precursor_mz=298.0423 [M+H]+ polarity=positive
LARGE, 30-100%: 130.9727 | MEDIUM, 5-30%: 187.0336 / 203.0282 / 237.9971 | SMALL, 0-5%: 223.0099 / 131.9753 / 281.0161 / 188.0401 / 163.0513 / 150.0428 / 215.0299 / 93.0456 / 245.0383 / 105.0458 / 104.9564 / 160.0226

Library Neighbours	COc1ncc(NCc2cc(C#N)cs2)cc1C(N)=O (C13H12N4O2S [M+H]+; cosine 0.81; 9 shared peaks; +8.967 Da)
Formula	C12H12ClN3O2S
Fragments	281.0161 C12H10ClN2O2S+, 237.9971 C10H7ClN2OS+, 223.0099 C10H8ClN2S+, 203.0282 C10H7N2OS+, 130.9727 C5H4ClS+
Smiles	C(Nc1cnc(OC)c(C(N)=O)c1)c1sccc1Cl
Instrument	Bruker timsTOF Pro 2
Collision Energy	40 eV
